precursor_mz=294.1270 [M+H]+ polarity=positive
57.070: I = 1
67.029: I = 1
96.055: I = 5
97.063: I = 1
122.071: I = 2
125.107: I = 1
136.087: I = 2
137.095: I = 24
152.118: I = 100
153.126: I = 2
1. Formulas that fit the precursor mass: C14H19N3O2S (-0.3 ppm), C8H18F3N3O5 (-0.4 ppm), C12H13F2N7 (-1.1 ppm), C12H21FNO4P (+1.7 ppm), C11H17F2N3O4 (+3.4 ppm); 11 CHNOPSFCl formulas within 5 ppm
2. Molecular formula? C14H19N3O2S
3. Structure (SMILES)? Cn1nc(C(C)(C)C)cc1NS(=O)(=O)c1ccccc1
4. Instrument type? Orbitrap ID-X
5. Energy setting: NCE 60
